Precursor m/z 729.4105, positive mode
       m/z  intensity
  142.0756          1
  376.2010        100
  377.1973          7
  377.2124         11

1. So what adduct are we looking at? [2M+Na]+
2. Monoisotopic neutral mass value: 353.2103
3. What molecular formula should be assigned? C21H27N3O2
4. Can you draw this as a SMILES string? CC(C)Cn1ncc(NC(=O)c2cccc(C3CCOC3)c2)c1C1CC1
5. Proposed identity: N-[5-cyclopropyl-1-(2-methylpropyl)-1H-pyrazol-4-yl]-3-(oxolan-3-yl)benzamide
6. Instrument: Bruker timsTOF Pro 2
7. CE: 40 eV
8. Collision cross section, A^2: 275.2
